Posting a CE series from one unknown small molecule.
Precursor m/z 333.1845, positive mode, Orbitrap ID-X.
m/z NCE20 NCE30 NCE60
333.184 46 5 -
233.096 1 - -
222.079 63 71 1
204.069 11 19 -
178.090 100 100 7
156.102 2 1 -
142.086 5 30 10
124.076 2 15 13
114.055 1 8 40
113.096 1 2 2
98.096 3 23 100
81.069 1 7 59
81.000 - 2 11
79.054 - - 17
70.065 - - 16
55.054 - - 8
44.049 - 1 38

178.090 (C7H16NO2S+) dominates at low energy and 98.096 (C6H12N+) at high energy.
{"adduct": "[M+H]+", "fragments": "204.069 C8H14NO3S+; 178.090 C7H16NO2S+; 142.086 C7H12NO2+; 124.076 C7H10NO+; 98.096 C6H12N+; 81.069 C6H9+; 81.000 CH5O2S+; 79.054 C6H7+", "formula": "C15H28N2O4S", "smiles": "C1CC(S(C)(=O)=O)CCN(C(=O)NCCC2CCOCC2)C1"}
